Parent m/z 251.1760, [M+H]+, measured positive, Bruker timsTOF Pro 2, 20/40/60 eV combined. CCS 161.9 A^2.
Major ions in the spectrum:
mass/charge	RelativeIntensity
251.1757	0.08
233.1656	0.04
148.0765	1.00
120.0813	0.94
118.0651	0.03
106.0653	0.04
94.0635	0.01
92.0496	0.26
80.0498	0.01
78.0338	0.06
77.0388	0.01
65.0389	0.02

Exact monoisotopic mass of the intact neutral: 250.1681. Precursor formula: C14H23N2O2+. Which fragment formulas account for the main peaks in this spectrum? 233.1656 C14H21N2O+, 148.0765 C9H10NO+, 120.0813 C8H10N+, 92.0496 C6H6N+, 78.0338 C5H4N+. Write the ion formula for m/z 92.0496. C6H6N+. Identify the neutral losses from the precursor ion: H2O (water) to 233.1656. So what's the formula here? C14H22N2O2. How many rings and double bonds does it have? 5. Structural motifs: amide, alcohol, pyridine. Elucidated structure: CC(C)C(O)CNC(=O)CCCc1ccccn1.
